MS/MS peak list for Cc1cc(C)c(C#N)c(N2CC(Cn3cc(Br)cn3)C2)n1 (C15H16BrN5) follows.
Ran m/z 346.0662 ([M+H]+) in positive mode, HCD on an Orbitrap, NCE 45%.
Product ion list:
Product m/z	int	Annotation
119.060	6	C7H7N2+
120.068	4	C7H8N2+
149.071	2
158.955	3	C4H4BrN2+
160.087	100	C9H10N3+
186.987	3	C6H8BrN2+
198.987	23	C7H8BrN2+
200.118	59	C12H14N3+
346.066	5	C15H17BrN5+
